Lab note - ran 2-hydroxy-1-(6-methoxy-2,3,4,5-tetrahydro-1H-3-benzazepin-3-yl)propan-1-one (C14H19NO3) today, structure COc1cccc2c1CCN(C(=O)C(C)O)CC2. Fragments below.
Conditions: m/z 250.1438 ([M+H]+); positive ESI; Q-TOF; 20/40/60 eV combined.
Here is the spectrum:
Intermediate [5-30%]: 91.0552 [C7H7+] 115.0548 [C9H7+] 117.0706 [C9H9+] 119.0865 [C9H11+] 127.0552 [C10H7+] 131.0498 [C9H7O+] 144.0580 [C10H8O+] 149.0970 [C10H13O+] 159.0812 [C11H11O+] 232.1342 [C14H18NO2+]
Dominant [above 30% of base peak]: 176.1080 [C11H14NO+] 178.1238 [C11H16NO+] 204.1395 [C13H18NO+] 250.1450 [C14H20NO3+]
